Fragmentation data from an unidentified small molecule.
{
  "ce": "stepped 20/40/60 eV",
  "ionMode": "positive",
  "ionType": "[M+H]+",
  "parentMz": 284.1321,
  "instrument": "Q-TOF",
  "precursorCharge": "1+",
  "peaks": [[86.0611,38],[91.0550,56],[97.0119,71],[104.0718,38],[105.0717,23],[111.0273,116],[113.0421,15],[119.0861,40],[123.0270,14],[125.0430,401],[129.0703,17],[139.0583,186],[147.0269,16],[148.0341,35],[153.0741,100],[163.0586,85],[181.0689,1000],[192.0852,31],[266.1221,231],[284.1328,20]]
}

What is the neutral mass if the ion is [M+H]+? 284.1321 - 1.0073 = 283.1248 Da.
18 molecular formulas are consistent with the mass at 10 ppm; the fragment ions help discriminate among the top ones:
C14H21NO3S +2.2 ppm, 99%
C8H22N5O2PS +5.8 ppm, 95%
C12H18FN5S -6.6 ppm, 87%
C7H18FN7O2S +7.6 ppm, 97%
The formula C14H21NO3S best accounts for the observed fragments, at +2.2 ppm and RDBE 5.
Subformula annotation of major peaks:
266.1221 C14H20NO2S+, loss of water (H2O)
181.0689 C10H13OS+, loss of C4H9NO2
163.0586 C10H11S+, loss of C4H11NO3
153.0741 C9H13S+, loss of C5H9NO3
139.0583 C8H11S+, loss of C6H11NO3
125.0430 C7H9S+, loss of C7H13NO3
111.0273 C6H7S+, loss of C8H15NO3
97.0119 C5H5S+, loss of C9H17NO3
86.0611 C4H8NO+, loss of C10H14O2S
Matched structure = 3-[4-(2,5-dimethylthiophen-3-yl)butanamido]-2-methylpropanoic acid, C14H21NO3S, Cc1cc(CCCC(=O)NCC(C)C(=O)O)c(C)s1
